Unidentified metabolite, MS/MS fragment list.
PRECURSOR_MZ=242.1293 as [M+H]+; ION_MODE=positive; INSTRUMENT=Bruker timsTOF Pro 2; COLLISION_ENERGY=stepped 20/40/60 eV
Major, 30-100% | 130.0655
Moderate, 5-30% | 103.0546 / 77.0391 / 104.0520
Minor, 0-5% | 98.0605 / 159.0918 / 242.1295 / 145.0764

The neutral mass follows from [M+H]+ as 242.1293 - 1.0073 = 241.1220 Da.
My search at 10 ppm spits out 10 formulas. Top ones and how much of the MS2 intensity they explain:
C14H15N3O +2.1 ppm, 96%
C11H16FN3O2 -2.6 ppm, 32%
C7H12FN9 +8.5 ppm, 93%
Since C14H15N3O explains more fragment intensity than any rival, it was chosen (+2.1 ppm, RDBE 9).
Main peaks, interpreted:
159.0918 C10H11N2+, loss of C4H5NO
130.0655 C9H8N+, loss of C5H8N2O
103.0546 C8H7+, loss of C6H9N3O
98.0605 C5H8NO+, loss of C9H8N2
77.0391 C6H5+, loss of C8H11N3O; phenyl
Cleaved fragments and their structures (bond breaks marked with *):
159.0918 *CNCc1ccc(C#N)c(C)c1
130.0655 *Cc1ccc(C#N)c(C)c1
103.0546 *Cc1ccc(*)c(C)c1
98.0605 *Cc1cc(C)on1
Final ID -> Cc1cc(CNCc2ccc(C#N)c(C)c2)no1 | C14H15N3O
